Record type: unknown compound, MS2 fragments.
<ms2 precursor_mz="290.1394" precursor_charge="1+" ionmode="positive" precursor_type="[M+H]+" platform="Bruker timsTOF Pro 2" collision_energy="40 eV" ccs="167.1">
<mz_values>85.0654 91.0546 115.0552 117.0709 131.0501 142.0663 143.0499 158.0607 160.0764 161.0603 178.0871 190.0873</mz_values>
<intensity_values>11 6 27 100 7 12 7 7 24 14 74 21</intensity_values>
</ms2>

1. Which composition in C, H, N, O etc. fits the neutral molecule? C16H19NO4
2. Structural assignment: C1Cc2c(cccc2C(=O)O)CN1C(=O)C1CCCOC1
3. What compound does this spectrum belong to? 2-(oxane-3-carbonyl)-1,2,3,4-tetrahydroisoquinoline-5-carboxylic acid
